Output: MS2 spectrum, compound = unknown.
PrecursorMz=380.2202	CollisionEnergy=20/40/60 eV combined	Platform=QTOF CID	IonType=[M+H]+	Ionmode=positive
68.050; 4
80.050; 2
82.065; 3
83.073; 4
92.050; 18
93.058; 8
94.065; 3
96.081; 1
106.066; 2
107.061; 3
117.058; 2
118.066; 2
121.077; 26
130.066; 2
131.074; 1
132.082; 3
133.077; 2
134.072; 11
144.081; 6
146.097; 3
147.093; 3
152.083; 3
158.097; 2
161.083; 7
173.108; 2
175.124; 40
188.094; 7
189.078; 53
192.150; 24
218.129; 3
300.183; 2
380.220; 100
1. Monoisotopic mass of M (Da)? 379.2121
2. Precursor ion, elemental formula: C20H26N7O+
3. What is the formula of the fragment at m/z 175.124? C11H15N2+
4. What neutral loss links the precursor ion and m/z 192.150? C9H8N4O
5. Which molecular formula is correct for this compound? C20H25N7O
6. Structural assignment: Cc1cc(C)n2nc(CC(=O)NC3CCN(Cc4ccccn4)CC3)nc2n1
